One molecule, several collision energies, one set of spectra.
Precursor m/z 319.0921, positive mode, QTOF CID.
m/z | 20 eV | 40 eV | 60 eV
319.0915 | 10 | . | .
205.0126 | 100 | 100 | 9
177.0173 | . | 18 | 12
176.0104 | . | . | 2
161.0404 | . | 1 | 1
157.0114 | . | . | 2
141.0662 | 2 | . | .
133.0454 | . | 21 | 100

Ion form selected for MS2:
[M+H]+
For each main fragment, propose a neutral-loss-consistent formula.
205.0126 C11H6FOS+, 177.0173 C10H6FS+
Formula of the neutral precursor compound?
C16H15FN2O2S
SMILES:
NC(=O)C1CCN(C(=O)c2sccc2-c2ccc(F)cc2)C1
